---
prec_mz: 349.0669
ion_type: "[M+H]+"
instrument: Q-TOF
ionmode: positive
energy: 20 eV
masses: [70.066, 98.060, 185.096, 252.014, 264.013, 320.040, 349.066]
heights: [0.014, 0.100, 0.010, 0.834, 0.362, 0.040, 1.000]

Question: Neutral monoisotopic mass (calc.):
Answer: 348.0586
Question: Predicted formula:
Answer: C15H17BrN4O
Question: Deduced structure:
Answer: c1(NC(=O)C2CCNC2)cc(C)nn1-c1cccc(Br)c1
